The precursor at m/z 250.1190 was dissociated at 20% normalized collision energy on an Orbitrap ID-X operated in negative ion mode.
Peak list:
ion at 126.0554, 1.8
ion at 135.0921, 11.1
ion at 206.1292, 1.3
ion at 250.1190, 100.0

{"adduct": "[M-H]-", "candidate_formulas": "C7H18ClN7O (+0.6 ppm), C10H19F2N3S (-2.0 ppm), C12H17N3O3 (-2.8 ppm), C12H20ClF2N (+4.2 ppm)", "formula": "C12H17N3O3", "fragments": "135.0921 C8H11N2-", "groups": "carboxylic acid, lactam, pyrazole", "smiles": "CCN1C(=O)CC(C(=O)O)C1c1cnn(C)c1C"}
